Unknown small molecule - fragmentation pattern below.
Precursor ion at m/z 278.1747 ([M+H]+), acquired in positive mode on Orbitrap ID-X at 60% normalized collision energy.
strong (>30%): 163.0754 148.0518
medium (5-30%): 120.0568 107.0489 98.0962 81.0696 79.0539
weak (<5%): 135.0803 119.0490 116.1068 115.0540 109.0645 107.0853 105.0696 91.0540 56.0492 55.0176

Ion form [M+H]+; neutral M computed as 278.1747 - 1.0073 = 277.1674.
Only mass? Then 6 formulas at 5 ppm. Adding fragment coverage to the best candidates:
C16H23NO3 -1.3 ppm, 100%
C11H24ClN5O +1.8 ppm, 83%
C10H24N5O2P +2.4 ppm, 88%
C9H23N7OS -3.8 ppm, 71%
Fragment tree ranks C16H23NO3 first (-1.3 ppm, RDBE 6).
Identify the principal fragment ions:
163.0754 C10H11O2+, loss of C6H13NO
148.0518 C9H8O2+, loss of C7H16NO
120.0568 C8H8O+, loss of C8H16NO2
107.0489 C7H7O+, loss of C9H17NO2
98.0962 C6H12N+, loss of C10H12O3
91.0540 C7H7+, loss of C9H17NO3; benzyl/tropylium
81.0696 C6H9+, loss of C10H15NO3
79.0539 C6H7+, loss of C10H17NO3
56.0492 C3H6N+, loss of C13H18O3
Fragments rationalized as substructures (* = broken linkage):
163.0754 *C(=O)c1ccc(C(C)C)cc1O
98.0962 *NC1CCCCC1*
81.0696 *C1CCCCC1*
79.0539 *C1CCCCC1*
Hence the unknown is CC(C)c1ccc(C(=O)NC2CCCCC2O)c(O)c1, corresponding to C16H23NO3.
